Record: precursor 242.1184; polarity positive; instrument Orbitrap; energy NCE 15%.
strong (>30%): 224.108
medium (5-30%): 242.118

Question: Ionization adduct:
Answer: [M+H]+
Question: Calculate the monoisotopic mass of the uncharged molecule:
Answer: 241.1103
Question: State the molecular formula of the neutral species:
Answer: C15H15NO2
Question: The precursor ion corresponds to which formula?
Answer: C15H16NO2+
Question: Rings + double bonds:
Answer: 9
Question: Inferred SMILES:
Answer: Cc1cccc(Nc2ccccc2C(=O)O)c1C
Question: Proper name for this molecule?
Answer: mefenamic acid
